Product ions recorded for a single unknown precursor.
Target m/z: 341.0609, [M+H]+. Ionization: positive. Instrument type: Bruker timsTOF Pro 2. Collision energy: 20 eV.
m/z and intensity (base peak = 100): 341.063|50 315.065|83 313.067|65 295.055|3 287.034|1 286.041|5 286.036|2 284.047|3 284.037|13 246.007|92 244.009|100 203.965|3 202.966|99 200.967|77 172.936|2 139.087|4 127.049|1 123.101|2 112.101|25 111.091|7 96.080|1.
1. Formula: C13H17BrN4O2
2. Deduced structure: CCn1cc(Br)c(C(=O)N2CCN(C3CC3)C(=O)C2)n1
